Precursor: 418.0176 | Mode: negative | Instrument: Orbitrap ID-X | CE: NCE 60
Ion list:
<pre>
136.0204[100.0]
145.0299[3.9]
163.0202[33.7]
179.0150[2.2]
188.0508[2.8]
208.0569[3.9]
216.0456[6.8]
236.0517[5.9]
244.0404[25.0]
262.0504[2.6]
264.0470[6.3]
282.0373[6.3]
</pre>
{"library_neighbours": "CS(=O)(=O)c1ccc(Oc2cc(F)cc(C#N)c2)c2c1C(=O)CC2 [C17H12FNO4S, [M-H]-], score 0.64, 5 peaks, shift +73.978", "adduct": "[M-H]-", "candidate_formulas": "C17H10F5NO4S (-0.5 ppm), C13H16ClF2NO8S (-1.1 ppm), C10H14ClF4NO10 (+1.5 ppm), C12H11ClF5N5O2S (+1.6 ppm), C10H10F5N7O2S2 (-2.1 ppm); 136 CHNOPSFCl formulas within 5 ppm", "formula": "C17H10F5NO4S", "fragments": "282.0373 C16H6F2NO2-, 163.0202 C9H4FO2-, 136.0204 C7H3FNO-", "class": "Ethers", "name": "(Rac)-PT2399", "smiles": "C1c2c(Oc3cc(F)cc(C#N)c3)ccc(S(=O)(=O)C(F)F)c2C(O)C1(F)F"}
